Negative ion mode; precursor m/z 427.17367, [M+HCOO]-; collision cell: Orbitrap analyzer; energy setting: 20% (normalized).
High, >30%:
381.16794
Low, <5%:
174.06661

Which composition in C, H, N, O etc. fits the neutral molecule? C19H22N6O3
Main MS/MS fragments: 381.16794 C19H21N6O3-
Rings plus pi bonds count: 12
Functional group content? amide; benzene ring; pyrrolidine; imidazole; pyrimidine
Give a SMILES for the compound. Cn1c(N2CCC(NC(=O)Cn3cnc4ccccc43)C2)cc(=O)n(C)c1=O
